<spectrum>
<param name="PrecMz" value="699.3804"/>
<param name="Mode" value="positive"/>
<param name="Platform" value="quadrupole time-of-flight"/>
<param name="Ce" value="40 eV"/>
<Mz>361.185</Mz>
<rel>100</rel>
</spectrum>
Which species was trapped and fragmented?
[2M+Na]+
Elemental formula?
C16H26N4O4
Label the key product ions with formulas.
361.185 C16H26N4NaO4+
